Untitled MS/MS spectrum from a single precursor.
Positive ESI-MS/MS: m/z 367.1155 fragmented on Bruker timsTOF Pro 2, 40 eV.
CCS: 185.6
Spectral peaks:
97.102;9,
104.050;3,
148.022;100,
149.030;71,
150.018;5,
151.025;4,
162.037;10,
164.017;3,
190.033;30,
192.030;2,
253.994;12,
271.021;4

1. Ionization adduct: [M+H]+
2. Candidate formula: C17H22N2O3S2
3. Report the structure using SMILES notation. c1(CS(=O)(=O)CC(=O)NC2CCCCC2C)nc2ccccc2s1
